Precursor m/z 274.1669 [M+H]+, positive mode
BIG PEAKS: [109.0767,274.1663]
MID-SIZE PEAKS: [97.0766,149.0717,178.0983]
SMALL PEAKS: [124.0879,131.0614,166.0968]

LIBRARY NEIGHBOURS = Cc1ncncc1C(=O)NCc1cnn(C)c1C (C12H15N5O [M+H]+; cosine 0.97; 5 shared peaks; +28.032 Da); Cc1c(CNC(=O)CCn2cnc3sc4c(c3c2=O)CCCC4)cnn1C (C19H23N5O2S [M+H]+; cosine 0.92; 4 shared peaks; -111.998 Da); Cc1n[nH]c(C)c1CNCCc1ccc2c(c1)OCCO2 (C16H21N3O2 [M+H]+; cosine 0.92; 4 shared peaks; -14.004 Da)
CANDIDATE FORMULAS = C6H21ClFN9 (+1.4 ppm), C14H19N5O (+2.4 ppm), C14H27NS2 (+4.1 ppm), C9H19F4N5 (+7.2 ppm), C11H23N5OS (-9.9 ppm); 10 CHNOPSFCl formulas within 10 ppm
FORMULA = C14H19N5O
SMILES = Cc1c(CNC(=O)c2cncnc2C(C)C)cnn1C
INSTRUMENT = Bruker timsTOF Pro 2
COLLISION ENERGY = 20/40/60 eV combined
CCS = 173.2
